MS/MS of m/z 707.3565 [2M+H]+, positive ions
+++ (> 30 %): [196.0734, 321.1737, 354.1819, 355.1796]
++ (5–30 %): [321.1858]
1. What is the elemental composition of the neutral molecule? C20H23N3O3
2. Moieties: amide, alcohol, aniline nitrogen, benzene ring, piperidine
3. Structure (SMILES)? NC(=O)CC1(O)CCCN(C(=O)c2cccc(Nc3ccccc3)c2)C1
4. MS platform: Bruker timsTOF Pro 2
5. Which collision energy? 20/40/60 eV combined
6. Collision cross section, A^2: 246.8
